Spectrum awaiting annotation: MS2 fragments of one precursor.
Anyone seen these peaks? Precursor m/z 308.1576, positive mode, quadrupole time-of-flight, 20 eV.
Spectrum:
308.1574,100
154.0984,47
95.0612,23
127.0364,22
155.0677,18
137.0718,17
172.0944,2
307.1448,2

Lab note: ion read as [M+H]+, so M = 308.1576 - 1.0073 = 307.1503 Da.
10 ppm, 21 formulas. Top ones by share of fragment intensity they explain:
C11H17N9O2 -0.6 ppm, 66%
C11H25N5OS2 +0.9 ppm, 70%
C13H20F3N3O2 -1.4 ppm, 99%
C16H19F2N3O +2.3 ppm, 99%
C13H23F2N3OS -8.7 ppm, 99%
Fragment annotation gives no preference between C16H19F2N3O and C13H20F3N3O2; C16H19F2N3O is the formula (+2.3 ppm, RDBE 8).
Given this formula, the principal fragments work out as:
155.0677 C9H9F2+, loss of C7H11N3O
154.0984 C7H12N3O+, loss of C9H8F2
137.0718 C7H9N2O+, loss of C9H11F2N
127.0364 C7H5F2+, loss of C9H15N3O
Candidate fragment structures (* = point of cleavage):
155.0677 *C(CC)c1cc(F)ccc1F
154.0984 *NC(=O)CCc1cnn(C)c1
137.0718 *C(=O)CCc1cnn(C)c1
127.0364 *C(*)c1cc(F)ccc1F
All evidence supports C16H19F2N3O with the connectivity CCC(NC(=O)CCc1cnn(C)c1)c1cc(F)ccc1F.
